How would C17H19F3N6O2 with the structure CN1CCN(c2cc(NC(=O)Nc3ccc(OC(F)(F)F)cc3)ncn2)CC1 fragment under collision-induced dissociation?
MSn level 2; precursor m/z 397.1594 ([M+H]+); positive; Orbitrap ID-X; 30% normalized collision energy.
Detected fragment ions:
+, ≤ 5 %: 84.0806 [C5H10N+] / 163.0976 [C8H11N4+] / 340.1014 [C14H13F3N5O2+]
+++, > 30 %: 137.0821 [C6H9N4+] / 163.0614 [C7H7N4O+] / 194.1400 [C9H16N5+] / 220.1194 [C10H14N5O+] / 397.1596 [C17H20F3N6O2+]
